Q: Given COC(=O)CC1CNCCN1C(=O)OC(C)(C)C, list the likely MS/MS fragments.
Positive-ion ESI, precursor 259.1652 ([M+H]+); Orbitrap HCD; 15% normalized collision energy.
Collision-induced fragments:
strong (>30%): 159.1128 [C7H15N2O2+] 203.1028 [C8H15N2O4+]
medium (5-30%): 85.0760 [C4H9N2+]
weak (<5%): 57.0698 [C4H9+] 259.1656 [C12H23N2O4+]
